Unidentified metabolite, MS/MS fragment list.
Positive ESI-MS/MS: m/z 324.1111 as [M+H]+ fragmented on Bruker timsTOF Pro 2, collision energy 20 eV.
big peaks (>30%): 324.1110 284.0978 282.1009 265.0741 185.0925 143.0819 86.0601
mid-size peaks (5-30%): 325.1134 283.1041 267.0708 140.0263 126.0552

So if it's [M+H]+, the molecule itself is 324.1111 - 1.0073 = 323.1038 Da.
Accurate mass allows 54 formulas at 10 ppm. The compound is C15H18ClN3O3 (+0.5 ppm, 8 rings plus double bonds).
Top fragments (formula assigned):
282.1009 C13H17ClN3O2+, loss of ketene (C2H2O)
265.0741 C13H14ClN2O2+, loss of C2H5NO
185.0925 C8H13N2O3+, loss of C7H6ClN
143.0819 C6H11N2O2+, loss of C9H8ClNO
86.0601 C4H8NO+, loss of C11H11ClN2O2
Fragment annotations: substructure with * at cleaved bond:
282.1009 *NCCNC(=O)C1CC(=O)N(c2cccc(Cl)c2)C1
265.0741 *CCNC(=O)C1CC(=O)N(c2cccc(Cl)c2)C1
185.0925 *C(=O)CC(*)C(=O)NCCNC(C)=O
143.0819 *C(*)C(=O)NCCNC(C)=O
Verdict: CC(=O)NCCNC(=O)C1CC(=O)N(c2cccc(Cl)c2)C1 (formula C15H18ClN3O3).
